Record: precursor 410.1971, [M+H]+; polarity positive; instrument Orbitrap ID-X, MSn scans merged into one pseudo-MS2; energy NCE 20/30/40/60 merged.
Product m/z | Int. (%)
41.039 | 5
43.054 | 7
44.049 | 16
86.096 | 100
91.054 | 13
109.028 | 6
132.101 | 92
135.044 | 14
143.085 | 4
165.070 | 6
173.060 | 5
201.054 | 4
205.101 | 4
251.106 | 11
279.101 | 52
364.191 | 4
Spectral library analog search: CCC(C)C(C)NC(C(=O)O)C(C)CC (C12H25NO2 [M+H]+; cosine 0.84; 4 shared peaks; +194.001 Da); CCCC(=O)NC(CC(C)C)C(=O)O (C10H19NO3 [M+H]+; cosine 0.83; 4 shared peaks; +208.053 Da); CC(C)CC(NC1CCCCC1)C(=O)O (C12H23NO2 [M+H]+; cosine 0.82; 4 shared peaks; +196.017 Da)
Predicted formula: C24H27NO5
Tentative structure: Cc1c(Cc2ccccc2)c(=O)oc2c(CNC(CC(C)C)C(=O)O)c(O)ccc12
Putative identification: EiM07-17296
